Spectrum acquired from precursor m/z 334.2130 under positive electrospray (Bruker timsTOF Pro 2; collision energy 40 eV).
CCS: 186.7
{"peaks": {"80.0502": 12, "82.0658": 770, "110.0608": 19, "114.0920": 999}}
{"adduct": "[M+H]+", "candidate_formulas": "C18H27N3O3 (+1.4 ppm), C15H28FN3O4 (-2.0 ppm), C11H24FN9O2 (+6.1 ppm), C14H23N9O (+9.5 ppm); 17 CHNOPSFCl formulas within 10 ppm", "formula": "C18H27N3O3", "smiles": "COC1CC(C(=O)N2CCC(Oc3cc(C)ccn3)CC2)N(C)C1"}
